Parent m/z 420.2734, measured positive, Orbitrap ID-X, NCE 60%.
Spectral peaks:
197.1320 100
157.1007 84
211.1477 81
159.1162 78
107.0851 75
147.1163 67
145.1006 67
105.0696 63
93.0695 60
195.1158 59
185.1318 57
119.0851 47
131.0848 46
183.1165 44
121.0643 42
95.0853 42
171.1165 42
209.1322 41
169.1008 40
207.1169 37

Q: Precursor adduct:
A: [M+NH4]+
Q: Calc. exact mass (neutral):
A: 402.2406
Q: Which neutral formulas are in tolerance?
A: C18H35N4O4P (0.0 ppm), C14H36Cl2N8O (+1.6 ppm), C24H34O5 (-2.6 ppm), C22H33F3O3 (+3.5 ppm); 32 CHNOPSFCl formulas within 5 ppm
Q: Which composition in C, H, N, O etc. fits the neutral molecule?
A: C24H34O5
Q: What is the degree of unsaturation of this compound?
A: 8
Q: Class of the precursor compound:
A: Steroids and steroid derivatives / Bile acids, alcohols and derivatives
Q: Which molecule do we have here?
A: dehydrocholic acid
Q: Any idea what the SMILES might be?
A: CC(CCC(=O)O)C1CCC2C3C(=O)CC4CC(=O)CCC4(C)C3CC(=O)C12C
